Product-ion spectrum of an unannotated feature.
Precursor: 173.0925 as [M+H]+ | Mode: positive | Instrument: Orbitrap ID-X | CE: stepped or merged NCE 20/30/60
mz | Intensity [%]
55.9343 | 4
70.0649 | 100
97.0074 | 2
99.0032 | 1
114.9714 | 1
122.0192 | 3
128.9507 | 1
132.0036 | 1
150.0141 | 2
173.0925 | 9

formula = C7H12N2O3
class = Organic acids and derivatives > Carboxylic acids and derivatives > Amino acids, peptides, and analogues
np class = Amino acids and Peptides; Small peptides
smiles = O=C(O)CNC(=O)C1CCCN1
name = H-pro-gly-oh
